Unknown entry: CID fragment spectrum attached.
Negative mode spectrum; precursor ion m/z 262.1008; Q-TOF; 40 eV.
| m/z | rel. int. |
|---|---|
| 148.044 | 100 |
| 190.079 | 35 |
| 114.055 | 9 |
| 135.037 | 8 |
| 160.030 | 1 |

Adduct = [M-H]-
Formula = C13H14FN3O2
Smiles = O=C(O)C1CCCN1Cc1nc2c(F)cccc2[nH]1
